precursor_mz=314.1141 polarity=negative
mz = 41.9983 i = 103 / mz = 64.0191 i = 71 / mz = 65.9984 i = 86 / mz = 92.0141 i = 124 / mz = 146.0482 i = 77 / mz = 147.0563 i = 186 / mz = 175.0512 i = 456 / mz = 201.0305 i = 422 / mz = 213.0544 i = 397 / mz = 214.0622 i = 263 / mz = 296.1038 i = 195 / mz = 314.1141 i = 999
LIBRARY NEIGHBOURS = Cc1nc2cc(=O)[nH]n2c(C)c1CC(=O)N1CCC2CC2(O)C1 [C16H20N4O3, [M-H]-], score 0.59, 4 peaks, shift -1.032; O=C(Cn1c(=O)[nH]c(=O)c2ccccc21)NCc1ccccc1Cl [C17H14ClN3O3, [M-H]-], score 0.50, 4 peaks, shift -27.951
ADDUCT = [M-H]-
FORMULA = C16H17N3O4
DIAGNOSTIC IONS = 41.9983 = cyanate
SMILES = Cc1nc(-c2ccco2)[nH]c(=O)c1C(=O)N1CCC2CC2(O)C1
INSTRUMENT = Orbitrap ID-X, MSn scans merged into one pseudo-MS2
COLLISION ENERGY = NCE 20/40/45/60 merged
